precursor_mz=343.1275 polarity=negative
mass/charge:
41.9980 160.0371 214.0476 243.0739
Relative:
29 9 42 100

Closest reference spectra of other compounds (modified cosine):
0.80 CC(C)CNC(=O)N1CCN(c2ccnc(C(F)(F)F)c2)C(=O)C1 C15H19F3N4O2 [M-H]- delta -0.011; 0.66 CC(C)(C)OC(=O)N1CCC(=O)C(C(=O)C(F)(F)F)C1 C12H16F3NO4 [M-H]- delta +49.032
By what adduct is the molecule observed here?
[M-H]-
What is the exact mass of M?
344.1348
Formulas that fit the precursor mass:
C16H19F3N2O3 (0.0 ppm), C21H22ClFO (+1.3 ppm), C11H23ClF2N6S (-4.0 ppm); 37 CHNOPSFCl formulas within 5 ppm
So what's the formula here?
C16H19F3N2O3
Major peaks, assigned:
41.9980 CNO-
Output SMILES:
CC(C)(C)OC(=O)N1CC(C(=O)Nc2cccc(C(F)(F)F)c2)C1
Instrument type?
Orbitrap ID-X
CE:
45% (normalized)
